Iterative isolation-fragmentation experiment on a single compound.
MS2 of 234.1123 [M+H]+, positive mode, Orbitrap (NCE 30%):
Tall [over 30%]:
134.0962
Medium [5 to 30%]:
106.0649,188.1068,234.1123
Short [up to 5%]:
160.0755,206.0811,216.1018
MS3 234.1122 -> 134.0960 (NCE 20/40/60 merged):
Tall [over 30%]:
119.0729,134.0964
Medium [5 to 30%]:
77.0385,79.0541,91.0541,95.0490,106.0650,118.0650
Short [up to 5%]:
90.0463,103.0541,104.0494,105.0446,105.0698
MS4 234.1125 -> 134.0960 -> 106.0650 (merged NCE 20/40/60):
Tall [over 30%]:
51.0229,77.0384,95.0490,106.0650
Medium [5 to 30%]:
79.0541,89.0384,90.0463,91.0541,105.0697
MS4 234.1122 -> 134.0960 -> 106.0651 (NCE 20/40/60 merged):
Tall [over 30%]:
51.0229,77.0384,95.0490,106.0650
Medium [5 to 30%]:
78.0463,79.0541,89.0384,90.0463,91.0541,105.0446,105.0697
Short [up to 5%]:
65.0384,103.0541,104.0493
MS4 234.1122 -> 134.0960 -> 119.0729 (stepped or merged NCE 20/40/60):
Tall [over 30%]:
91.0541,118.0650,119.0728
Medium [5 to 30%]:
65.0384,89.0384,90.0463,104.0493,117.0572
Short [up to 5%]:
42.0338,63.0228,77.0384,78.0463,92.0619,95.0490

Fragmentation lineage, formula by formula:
C13H16NO3+ -(C4H4O3)-> C9H12N+ -(C2H4)-> C7H8N+
C13H16NO3+ -(C4H4O3)-> C9H12N+ -(C2H4)-> C7H8N+
C13H16NO3+ -(C4H4O3)-> C9H12N+ -(CH3)-> C8H9N+
1. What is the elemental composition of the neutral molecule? C13H15NO3
2. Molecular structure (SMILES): CCc1ccccc1N1CC(C(=O)O)CC1=O
3. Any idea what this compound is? 1-(2-ethylphenyl)-5-oxopyrrolidine-3-carboxylic acid
